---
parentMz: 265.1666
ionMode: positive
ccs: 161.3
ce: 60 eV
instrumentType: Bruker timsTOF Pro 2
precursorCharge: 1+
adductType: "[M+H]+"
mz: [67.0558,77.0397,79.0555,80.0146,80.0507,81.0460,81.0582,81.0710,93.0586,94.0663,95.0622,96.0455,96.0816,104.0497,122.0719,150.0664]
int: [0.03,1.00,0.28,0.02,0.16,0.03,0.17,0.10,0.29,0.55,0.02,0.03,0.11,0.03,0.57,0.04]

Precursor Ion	C13H21N4O2+
Fragments	122.0719 C6H8N3+; 94.0663 C6H8N+; 93.0586 C6H7N+
Formula	C13H20N4O2
Rdbe	6
Smiles	CC1(CNC(=O)C2CCc3[nH]nnc3C2)CCOC1
